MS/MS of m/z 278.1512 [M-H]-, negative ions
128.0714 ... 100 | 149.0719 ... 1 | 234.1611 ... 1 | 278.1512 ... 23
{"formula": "C14H21N3O3", "smiles": "Cc1nn(C)c(C)c1CC(=O)N(CC(=O)O)CC1CC1", "instrument": "Orbitrap ID-X", "collision_energy": "NCE 15"}
